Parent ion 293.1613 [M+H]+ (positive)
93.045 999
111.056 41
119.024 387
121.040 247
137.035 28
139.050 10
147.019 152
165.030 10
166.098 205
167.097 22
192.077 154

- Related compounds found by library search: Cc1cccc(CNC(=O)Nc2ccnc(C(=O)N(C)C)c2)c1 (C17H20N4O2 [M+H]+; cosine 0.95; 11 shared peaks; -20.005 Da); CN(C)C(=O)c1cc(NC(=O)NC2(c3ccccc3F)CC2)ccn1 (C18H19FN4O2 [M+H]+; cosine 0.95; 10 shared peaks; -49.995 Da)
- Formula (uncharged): C14H20N4O3
- Functional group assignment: amide, urea, pyridine
- Structure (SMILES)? CN(C)C(=O)c1cc(NC(=O)NCC2CCCO2)ccn1
- Which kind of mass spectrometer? Bruker timsTOF Pro 2
- Collision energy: 40 eV
- Collision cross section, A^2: 170.1
